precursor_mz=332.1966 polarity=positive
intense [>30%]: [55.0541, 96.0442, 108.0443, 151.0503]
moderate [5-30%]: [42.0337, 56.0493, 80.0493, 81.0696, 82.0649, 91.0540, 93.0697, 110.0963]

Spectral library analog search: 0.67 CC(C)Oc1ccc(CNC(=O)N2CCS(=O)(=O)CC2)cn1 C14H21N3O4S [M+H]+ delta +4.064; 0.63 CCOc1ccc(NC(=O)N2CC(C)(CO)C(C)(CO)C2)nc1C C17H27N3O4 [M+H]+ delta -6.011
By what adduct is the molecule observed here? [M+H]+
Best-fit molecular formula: C18H25N3O3
Give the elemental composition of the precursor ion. C18H26N3O3+
Top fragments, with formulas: 151.0503 C7H7N2O2+, 110.0963 C7H12N+, 108.0443 C6H6NO+, 96.0442 C5H6NO+, 93.0697 C7H9+, 82.0649 C5H8N+, 55.0541 C4H7+, 42.0337 C2H4N+
Which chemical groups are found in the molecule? urea; pyridine; piperidine
What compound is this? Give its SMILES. O=C(NCc1ccc(OCC2CC2)nc1)N1CCC2(CCO2)CC1
MS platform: Orbitrap ID-X
Energy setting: NCE 60%
